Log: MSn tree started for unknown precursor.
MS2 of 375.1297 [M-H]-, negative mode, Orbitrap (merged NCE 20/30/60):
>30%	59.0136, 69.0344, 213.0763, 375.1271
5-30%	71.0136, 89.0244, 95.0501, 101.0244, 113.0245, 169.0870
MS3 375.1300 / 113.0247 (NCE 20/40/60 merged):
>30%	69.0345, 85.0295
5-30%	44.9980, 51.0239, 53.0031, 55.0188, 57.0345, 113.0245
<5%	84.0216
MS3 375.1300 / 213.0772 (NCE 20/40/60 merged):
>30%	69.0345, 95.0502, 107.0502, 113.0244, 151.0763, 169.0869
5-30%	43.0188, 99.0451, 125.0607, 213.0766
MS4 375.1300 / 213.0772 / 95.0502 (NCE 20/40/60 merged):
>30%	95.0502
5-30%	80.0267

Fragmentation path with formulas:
C16H23O10-, minus C11H18O7 gives C5H5O3-
C16H23O10-, minus C6H10O5 gives C10H13O5-, minus C4H6O4 gives C6H7O-
Anyone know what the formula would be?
C16H24O10
Predicted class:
Lipids and lipid-like molecules > Prenol lipids > Terpene glycosides
Enter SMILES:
CC1C(O)CC2C(C(=O)O)=COC(OC3OC(CO)C(O)C(O)C3O)C21
Best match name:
Loganic acid
